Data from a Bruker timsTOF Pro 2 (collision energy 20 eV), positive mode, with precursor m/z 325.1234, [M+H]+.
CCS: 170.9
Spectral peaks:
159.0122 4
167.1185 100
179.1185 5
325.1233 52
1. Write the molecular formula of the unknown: C15H18ClFN4O
2. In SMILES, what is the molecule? CCn1ccnc1C1OCCC1CNc1ncc(Cl)cc1F
